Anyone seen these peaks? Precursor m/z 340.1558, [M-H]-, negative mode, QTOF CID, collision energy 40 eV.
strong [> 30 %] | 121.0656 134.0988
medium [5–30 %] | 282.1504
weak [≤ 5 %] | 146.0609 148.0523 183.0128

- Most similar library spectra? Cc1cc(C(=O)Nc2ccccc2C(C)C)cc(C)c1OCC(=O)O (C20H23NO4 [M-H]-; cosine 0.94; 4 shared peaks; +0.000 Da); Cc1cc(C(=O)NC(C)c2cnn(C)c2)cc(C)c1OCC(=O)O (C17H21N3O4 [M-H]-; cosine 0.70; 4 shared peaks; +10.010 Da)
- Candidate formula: C20H23NO4
- Write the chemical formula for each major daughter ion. 282.1504 C18H20NO2-; 134.0988 C9H12N-; 121.0656 C8H9O-
- Proper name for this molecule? 2-{4-[(2-ethyl-6-methylphenyl)carbamoyl]-2,6-dimethylphenoxy}acetic acid
- Compound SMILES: CCc1cccc(C)c1NC(=O)c1cc(C)c(OCC(=O)O)c(C)c1
